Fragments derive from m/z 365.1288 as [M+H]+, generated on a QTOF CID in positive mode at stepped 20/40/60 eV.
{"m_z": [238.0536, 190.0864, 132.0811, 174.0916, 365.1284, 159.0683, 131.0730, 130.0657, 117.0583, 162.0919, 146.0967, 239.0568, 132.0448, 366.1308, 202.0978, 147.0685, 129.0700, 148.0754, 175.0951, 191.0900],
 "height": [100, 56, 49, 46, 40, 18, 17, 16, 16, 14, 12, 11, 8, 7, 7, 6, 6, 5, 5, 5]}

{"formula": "C16H20N4O4S", "smiles": "O=S(=O)(Nc1nnc(C(C)C)o1)c1ccc2c(c1)C(C)(C)CC(=O)N2"}
